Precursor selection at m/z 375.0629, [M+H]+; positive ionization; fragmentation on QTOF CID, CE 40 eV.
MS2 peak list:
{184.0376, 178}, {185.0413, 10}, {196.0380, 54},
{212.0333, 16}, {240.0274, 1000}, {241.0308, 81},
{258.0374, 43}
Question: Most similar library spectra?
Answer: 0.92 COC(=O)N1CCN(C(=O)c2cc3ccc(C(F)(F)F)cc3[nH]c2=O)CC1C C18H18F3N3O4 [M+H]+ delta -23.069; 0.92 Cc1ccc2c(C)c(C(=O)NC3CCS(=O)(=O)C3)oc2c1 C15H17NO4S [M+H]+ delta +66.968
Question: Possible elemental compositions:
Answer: C15H13F3N2O4S (+2.2 ppm), C12H12ClF5N4O2 (-3.4 ppm), C22H15O2PS (+6.9 ppm); 188 CHNOPSFCl formulas within 10 ppm
Question: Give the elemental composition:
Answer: C15H13F3N2O4S
Question: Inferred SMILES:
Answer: O=C(c1cc2ccc(C(F)(F)F)cc2[nH]c1=O)N1CCS(=O)(=O)CC1
